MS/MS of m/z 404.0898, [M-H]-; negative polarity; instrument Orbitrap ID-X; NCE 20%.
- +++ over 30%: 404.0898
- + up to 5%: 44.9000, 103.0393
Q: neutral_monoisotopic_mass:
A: 405.0970
Q: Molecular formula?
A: C16H18F3N3O4S
Q: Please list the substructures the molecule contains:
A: sulfonamide; benzene ring; pyrazole; trifluoromethyl
Q: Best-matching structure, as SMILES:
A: O=S(=O)(Nc1cnn(CC2CCCCO2)c1)c1ccc(OC(F)(F)F)cc1
